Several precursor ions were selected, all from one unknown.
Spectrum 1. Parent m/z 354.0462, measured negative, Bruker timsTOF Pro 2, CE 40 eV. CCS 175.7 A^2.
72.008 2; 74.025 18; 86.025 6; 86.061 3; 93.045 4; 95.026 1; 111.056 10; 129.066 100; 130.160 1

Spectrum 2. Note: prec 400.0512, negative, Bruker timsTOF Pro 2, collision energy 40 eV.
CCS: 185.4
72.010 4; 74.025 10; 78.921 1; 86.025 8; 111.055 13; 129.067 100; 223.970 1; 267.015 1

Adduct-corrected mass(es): 355.0535 from 354.0462 as [M-H]-; 355.0530 from 400.0512 as [M+HCOO]-.
Anyone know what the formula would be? C14H18BrN3O3. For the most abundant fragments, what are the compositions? from the [M+HCOO]- precursor, 129.067 C5H9N2O2-; 111.055 C5H7N2O-; 86.025 C3H4NO2-; 74.025 C2H4NO2-; 72.010 C2H2NO2-. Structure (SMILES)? CC(NC(=O)N1CCOC(C(N)=O)C1)c1ccc(Br)cc1. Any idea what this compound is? N4-[(1R)-1-(4-bromophenyl)ethyl]morpholine-2,4-dicarboxamide.
